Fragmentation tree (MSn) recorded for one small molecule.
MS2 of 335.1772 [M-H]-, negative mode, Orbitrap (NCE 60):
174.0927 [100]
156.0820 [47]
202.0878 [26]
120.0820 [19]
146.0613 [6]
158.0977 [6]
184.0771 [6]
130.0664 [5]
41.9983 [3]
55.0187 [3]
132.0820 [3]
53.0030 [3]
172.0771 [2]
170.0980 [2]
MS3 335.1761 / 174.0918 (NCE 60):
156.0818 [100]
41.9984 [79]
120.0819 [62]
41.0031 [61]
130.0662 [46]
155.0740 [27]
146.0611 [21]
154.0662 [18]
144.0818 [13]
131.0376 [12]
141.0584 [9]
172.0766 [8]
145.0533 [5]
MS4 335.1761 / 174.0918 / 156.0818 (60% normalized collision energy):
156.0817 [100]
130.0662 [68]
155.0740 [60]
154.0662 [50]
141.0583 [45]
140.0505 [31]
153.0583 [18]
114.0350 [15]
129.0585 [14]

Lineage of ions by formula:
C21H23N2O2-, minus C10H11NO gives C11H12NO-, minus H2O gives C11H10N-
1. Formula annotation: C21H24N2O2
2. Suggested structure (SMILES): c1c(C)ccc(N2CC(C(=O)Nc3ccc(C)cc3C)CC2=O)c1C
